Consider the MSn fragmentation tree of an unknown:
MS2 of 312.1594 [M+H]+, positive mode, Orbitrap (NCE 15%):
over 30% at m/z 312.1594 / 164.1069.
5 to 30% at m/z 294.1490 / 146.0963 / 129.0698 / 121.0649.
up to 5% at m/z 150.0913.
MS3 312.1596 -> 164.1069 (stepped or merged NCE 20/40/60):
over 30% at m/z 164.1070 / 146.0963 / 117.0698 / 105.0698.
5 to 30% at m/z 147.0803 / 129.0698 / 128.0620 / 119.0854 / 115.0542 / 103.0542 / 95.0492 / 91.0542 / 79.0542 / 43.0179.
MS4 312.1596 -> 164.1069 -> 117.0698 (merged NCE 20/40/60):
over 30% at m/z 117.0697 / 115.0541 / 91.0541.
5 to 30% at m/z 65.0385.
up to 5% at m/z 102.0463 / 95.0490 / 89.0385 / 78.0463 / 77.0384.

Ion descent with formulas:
C19H22NO3+ -(C9H8O2)-> C10H14NO+ -(CH5NO)-> C9H9+
Q: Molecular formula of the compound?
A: C19H21NO3
Q: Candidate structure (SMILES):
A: COc1ccc(CC(=O)NCC2Cc3ccccc3CO2)cc1
